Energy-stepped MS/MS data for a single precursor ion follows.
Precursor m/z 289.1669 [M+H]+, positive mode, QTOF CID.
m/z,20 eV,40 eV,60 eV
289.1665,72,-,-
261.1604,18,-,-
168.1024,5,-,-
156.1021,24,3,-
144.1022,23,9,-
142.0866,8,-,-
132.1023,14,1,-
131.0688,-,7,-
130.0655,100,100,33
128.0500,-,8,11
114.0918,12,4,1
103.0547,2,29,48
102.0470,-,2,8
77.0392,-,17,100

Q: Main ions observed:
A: 144.1022 C7H14NO2+; 132.1023 C6H14NO2+; 114.0918 C6H12NO+; 77.0392 C6H5+
Q: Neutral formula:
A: C15H20N4O2
Q: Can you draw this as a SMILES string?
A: C1CN(Cc2cn(-c3ccccc3)nn2)C(C)(CO)CO1
